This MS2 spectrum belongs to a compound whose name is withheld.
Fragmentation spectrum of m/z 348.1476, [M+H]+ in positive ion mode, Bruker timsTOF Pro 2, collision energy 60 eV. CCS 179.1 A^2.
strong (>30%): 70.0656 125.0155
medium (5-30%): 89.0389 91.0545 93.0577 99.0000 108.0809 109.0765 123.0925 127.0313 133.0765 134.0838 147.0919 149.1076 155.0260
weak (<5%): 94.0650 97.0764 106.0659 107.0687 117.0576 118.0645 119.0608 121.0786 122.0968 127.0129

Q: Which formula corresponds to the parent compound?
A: C18H22ClN3O2
Q: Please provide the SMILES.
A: COc1cccc(Cl)c1CC(=O)N1CCCC1c1cnn(C)c1C
